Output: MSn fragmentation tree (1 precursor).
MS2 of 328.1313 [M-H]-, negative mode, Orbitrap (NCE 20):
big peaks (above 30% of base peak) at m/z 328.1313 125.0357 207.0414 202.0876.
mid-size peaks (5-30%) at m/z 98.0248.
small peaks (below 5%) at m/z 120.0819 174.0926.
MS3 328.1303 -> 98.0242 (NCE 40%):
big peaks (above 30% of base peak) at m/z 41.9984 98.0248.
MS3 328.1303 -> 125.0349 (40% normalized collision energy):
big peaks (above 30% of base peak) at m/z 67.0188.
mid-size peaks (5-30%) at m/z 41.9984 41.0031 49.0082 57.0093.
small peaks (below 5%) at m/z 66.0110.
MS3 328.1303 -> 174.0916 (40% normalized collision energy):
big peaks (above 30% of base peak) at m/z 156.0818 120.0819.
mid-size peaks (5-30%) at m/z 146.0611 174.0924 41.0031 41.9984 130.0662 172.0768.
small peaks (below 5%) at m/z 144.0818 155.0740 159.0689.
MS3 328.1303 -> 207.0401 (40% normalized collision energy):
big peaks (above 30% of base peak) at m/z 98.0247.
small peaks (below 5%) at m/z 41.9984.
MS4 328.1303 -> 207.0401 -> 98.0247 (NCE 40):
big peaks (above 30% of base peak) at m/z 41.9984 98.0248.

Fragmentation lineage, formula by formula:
C17H18N3O4- -(C13H14N2O2)-> C4H4NO2-
C17H18N3O4- -(C12H13NO2)-> C5H5N2O2-
C17H18N3O4- -(C6H6N2O3)-> C11H12NO-
C17H18N3O4- -(C8H11N)-> C9H7N2O4- -(C5H3NO2)-> C4H4NO2-
What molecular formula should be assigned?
C17H19N3O4
Which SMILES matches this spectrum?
Cc1ccc(NC(=O)CCC(=O)NNC(=O)c2ccco2)c(C)c1
